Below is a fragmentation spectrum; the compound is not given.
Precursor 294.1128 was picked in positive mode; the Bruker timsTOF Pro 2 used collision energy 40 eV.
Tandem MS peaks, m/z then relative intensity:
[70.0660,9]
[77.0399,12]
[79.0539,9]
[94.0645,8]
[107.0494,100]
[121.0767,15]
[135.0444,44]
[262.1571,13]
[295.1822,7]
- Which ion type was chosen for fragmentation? [M+H-NH3]+
- What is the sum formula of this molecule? C18H18N2O3
- Translate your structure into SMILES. NC(=O)C1c2ccccc2CCN1C(=O)c1ccoc1C1CC1
- Which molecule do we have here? 2-(2-cyclopropylfuran-3-carbonyl)-1,2,3,4-tetrahydroisoquinoline-1-carboxamide
